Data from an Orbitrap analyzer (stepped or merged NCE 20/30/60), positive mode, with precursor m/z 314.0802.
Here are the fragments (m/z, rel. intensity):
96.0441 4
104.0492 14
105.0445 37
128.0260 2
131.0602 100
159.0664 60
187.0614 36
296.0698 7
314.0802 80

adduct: [M+H]+
neutral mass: 313.0730
formula: C15H12ClN5O
rdbe: 12
smiles: O=C(Cc1nc(-c2ccccn2)n[nH]1)Nc1ccc(Cl)cc1
